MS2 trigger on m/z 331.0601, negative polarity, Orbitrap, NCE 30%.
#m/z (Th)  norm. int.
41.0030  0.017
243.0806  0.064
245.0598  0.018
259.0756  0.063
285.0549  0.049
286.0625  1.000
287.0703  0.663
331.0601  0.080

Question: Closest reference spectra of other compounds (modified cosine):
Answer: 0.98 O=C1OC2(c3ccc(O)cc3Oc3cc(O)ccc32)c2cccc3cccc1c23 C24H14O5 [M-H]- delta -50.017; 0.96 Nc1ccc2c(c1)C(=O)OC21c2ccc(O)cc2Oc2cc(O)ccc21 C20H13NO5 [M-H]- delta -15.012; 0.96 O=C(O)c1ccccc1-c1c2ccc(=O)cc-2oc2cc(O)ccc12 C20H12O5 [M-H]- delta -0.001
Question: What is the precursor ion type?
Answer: [M-H]-
Question: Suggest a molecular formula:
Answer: C20H12O5
Question: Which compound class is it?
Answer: Organoheterocyclic compounds > Benzopyrans > 1-benzopyrans
Question: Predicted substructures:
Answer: lactone; phenol; benzene ring
Question: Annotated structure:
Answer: O=C1OC2(c3ccc(O)cc3Oc3cc(O)ccc32)c2ccccc21
Question: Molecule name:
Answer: fluorescein
